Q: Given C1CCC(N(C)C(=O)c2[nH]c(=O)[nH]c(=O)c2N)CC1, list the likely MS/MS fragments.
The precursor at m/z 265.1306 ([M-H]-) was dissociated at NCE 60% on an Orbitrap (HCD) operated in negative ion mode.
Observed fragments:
m_z 83.0246 | intensity 13 | ion C3H3N2O-; m_z 82.0168 | intensity 5 | ion C3H2N2O-; m_z 81.9929 | intensity 23; m_z 80.0249 | intensity 5 | ion C3H2N3-; m_z 65.0140 | intensity 9 | ion C3HN2-; m_z 41.9981 | intensity 100 | ion CNO-
